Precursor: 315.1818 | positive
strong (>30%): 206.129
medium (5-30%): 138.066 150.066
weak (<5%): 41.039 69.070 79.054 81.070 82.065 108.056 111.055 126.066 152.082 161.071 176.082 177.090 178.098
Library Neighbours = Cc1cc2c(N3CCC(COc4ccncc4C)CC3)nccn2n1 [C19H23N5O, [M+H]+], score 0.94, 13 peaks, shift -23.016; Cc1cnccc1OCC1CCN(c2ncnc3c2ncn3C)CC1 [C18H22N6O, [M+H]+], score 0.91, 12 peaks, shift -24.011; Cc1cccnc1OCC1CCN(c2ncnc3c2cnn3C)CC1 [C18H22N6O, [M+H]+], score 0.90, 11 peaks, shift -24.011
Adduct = [M+H]+
Formula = C17H22N4O2
Smiles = O(C)c1nccnc1N1CCC(COc2ncccc2C)CC1
Instrument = Orbitrap ID-X, MSn scans merged into one pseudo-MS2
Collision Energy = merged NCE 15/20/40/60
